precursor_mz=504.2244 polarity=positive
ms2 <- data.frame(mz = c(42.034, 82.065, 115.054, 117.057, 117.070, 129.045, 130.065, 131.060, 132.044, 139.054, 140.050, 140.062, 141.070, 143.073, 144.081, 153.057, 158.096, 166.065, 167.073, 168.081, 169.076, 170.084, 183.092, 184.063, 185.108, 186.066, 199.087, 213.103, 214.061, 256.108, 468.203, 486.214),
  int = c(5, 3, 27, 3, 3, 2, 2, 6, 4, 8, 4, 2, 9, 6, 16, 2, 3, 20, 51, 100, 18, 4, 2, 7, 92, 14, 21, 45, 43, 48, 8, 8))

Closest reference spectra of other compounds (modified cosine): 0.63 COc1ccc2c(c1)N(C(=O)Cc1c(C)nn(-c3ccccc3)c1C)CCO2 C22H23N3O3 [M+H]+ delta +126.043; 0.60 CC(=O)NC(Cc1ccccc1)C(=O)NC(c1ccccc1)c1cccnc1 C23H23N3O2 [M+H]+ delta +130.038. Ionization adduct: [M+H]+. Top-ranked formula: C27H29N5O5. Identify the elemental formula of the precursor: C27H30N5O5+. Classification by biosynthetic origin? Alkaloids > Anthranilic acid alkaloids. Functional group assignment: lactam, alcohol, secondary amine, benzene ring, pyrimidine. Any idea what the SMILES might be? CC(C)C1(O)NC(=O)C(CC2(O)c3ccccc3N3C(=O)C(C)(C)NC32)n2c1nc1ccccc1c2=O. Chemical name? Scequinadoline I. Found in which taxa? Pseudallescheria boydii. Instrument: Orbitrap ID-X, MSn scans merged into one pseudo-MS2. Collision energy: NCE 15/20/40/60 merged.
